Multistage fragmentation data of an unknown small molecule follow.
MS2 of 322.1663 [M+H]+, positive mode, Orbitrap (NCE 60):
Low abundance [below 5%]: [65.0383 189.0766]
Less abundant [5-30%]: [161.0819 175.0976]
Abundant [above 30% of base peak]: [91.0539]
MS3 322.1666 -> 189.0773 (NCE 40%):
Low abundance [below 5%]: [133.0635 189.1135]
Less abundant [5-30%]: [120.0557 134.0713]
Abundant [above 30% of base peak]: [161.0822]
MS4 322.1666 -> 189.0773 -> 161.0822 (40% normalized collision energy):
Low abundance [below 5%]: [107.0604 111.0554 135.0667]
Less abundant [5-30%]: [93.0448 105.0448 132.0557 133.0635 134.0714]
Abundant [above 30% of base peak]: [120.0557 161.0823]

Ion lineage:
C18H20N5O+ -(C9H11N)-> C9H9N4O+ -(CO)-> C8H9N4+
Which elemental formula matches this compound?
C18H19N5O
Write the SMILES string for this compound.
Cn1c(N2CCN(Cc3ccccc3)C(=O)C2)nc2cccnc21
